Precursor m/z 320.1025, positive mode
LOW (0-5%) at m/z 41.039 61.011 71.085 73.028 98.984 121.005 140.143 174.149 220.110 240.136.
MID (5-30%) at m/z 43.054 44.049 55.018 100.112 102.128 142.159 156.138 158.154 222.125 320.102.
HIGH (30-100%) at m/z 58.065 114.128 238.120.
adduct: [M+H]+
neutral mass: 319.0950
formula: C9H23NO7P2
fragments: 238.120 C9H21NO4P+, 222.125 C9H21NO3P+, 156.138 C9H18NO+, 142.159 C9H20N+, 114.128 C7H16N+, 102.128 C6H16N+, 58.065 C3H8N+, 43.054 C3H7+
smiles: CCCCCN(C)CCC(O)(P(=O)(O)O)P(=O)(O)O
name: Ibandronic Acid
instrument: Orbitrap ID-X, MSn scans merged into one pseudo-MS2
collision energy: stepped or merged NCE 20/30/40/60
